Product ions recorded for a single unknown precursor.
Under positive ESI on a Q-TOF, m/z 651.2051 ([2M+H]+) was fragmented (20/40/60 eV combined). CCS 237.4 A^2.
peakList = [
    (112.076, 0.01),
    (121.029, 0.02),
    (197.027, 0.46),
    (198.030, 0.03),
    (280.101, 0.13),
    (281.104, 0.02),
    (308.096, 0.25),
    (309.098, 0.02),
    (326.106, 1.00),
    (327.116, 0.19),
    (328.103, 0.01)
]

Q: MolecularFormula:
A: C15H19NO5S
Q: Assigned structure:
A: C1CCN(C(=O)c2ccc(S(=O)(=O)CC)cc2)CC1C(=O)O
